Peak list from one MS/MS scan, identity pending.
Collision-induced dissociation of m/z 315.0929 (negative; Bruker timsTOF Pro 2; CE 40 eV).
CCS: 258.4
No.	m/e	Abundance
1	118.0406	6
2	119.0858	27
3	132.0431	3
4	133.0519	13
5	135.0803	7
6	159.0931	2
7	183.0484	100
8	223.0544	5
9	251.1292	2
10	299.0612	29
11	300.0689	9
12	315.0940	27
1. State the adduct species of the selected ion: [M-H]-
2. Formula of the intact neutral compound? C15H16N4O2S
3. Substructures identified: sulfonamide, benzene ring, pyridine
4. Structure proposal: CC(C)c1cccc(S(=O)(=O)Nc2nc3ccccn3n2)c1
5. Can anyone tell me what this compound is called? 3-(propan-2-yl)-N-{[1,2,4]triazolo[1,5-a]pyridin-2-yl}benzene-1-sulfonamide
